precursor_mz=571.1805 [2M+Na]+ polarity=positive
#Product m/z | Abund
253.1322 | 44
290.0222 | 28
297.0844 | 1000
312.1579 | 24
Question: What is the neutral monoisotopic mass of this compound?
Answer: 274.0954
Question: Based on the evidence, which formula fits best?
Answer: C14H14N2O4
Question: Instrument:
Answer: Bruker timsTOF Pro 2
Question: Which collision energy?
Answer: 40 eV
Question: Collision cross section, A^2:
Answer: 217.1
